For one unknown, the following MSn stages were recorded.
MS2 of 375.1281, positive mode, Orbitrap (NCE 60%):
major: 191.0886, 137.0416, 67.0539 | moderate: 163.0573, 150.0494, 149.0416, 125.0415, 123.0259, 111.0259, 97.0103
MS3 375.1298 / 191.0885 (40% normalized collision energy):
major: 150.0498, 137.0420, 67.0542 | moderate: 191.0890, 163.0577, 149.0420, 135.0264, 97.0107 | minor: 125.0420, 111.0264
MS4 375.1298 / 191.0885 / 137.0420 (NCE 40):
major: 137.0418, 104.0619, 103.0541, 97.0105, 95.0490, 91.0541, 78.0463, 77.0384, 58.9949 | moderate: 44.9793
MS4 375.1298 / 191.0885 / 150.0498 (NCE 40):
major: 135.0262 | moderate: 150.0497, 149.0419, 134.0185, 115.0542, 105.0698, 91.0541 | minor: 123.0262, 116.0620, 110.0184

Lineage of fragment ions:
C20H24ClN2OS+, minus C8H9ClN2O gives C12H15S+, minus C4H6 gives C8H9S+
C20H24ClN2OS+, minus C8H9ClN2O gives C12H15S+, minus C3H5 gives C9H10S+
ADDUCT: [M+H-H2O]+
FORMULA: C20H25ClN2O2S
SMILES: c1cc(C(C)O)sc1C1(CNC(=O)NCc2ccc(Cl)cc2)CCCC1
